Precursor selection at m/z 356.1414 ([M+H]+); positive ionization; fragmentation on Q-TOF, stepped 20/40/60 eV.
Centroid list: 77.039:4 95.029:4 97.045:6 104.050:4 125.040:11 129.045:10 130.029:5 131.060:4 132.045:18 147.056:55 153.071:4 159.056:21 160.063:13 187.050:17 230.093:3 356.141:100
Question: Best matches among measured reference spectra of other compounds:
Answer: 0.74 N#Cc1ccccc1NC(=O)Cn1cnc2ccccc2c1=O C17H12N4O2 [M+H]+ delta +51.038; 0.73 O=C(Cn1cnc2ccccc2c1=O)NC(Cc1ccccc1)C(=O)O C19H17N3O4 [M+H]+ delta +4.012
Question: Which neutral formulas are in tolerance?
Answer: C19H18FN3O3 (+2.5 ppm), C12H21N9S2 (-5.7 ppm), C18H26ClNO2S (-8.9 ppm); 71 CHNOPSFCl formulas within 10 ppm
Question: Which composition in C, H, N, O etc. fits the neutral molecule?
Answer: C19H18FN3O3
Question: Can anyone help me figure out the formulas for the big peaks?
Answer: 187.050 C10H7N2O2+; 160.063 C9H8N2O+; 159.056 C9H7N2O+; 147.056 C8H7N2O+; 132.045 C8H6NO+; 129.045 C8H5N2+; 125.040 C7H6FO+; 97.045 C6H6F+
Question: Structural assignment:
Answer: CC(COc1ccccc1F)NC(=O)Cn1cnc2ccccc2c1=O
Question: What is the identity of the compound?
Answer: N-[1-(2-fluorophenoxy)propan-2-yl]-2-(4-oxo-3,4-dihydroquinazolin-3-yl)acetamide
